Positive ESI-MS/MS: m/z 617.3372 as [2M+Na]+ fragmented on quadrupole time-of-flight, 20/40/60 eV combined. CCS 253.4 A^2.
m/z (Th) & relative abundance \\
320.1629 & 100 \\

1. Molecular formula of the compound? C19H23NO2
